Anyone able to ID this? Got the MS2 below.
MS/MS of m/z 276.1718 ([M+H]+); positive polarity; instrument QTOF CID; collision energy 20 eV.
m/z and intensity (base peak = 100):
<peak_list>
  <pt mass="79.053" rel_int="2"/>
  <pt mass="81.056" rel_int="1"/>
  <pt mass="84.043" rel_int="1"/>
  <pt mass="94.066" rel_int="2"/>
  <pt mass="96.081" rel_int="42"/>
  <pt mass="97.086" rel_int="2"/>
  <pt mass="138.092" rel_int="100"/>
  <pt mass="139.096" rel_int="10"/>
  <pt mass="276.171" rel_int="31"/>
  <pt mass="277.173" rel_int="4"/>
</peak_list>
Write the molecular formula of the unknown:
C15H21N3O2
Best-matching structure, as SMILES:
C(c1ncc(C(C)(C)C)o1)n1cnc(C(C)C)cc1=O
Molecule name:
3-[(5-tert-butyl-1,3-oxazol-2-yl)methyl]-6-(propan-2-yl)-3,4-dihydropyrimidin-4-one
